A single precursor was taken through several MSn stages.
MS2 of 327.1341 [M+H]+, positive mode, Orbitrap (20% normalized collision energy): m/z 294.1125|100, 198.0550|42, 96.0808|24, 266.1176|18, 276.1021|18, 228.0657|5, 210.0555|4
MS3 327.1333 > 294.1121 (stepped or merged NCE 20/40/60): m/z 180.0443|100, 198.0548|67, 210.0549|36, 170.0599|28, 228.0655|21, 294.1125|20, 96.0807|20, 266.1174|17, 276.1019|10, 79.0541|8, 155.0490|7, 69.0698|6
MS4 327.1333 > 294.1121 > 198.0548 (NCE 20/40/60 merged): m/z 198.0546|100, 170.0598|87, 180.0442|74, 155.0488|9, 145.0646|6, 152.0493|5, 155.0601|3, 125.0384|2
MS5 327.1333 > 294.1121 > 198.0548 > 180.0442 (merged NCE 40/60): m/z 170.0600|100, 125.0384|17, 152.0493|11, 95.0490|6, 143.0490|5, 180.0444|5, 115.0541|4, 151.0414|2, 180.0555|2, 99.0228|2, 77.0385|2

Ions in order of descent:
C18H19N2O4+ -(H3NO)-> C18H16NO3+ -(C6H8O)-> C12H8NO2+ -(H2O)-> C12H6NO+
{"formula": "C18H18N2O4", "smiles": "C(CCCCC(=O)NO)N1C(=O)c2cccc3cccc(c23)C1=O", "name": "scriptaid"}
